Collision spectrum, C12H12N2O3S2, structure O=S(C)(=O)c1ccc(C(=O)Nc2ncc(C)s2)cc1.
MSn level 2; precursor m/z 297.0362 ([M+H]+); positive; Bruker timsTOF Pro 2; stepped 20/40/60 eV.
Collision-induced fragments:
SMALL: 155.0167 116.0170 78.0462 77.0389 76.0311. MEDIUM: 279.0258 200.0405 185.0098 120.0212 104.0264 93.0341 92.0263 65.0391. LARGE: 297.0365 183.0118 121.0292.
Collision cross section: 171.3
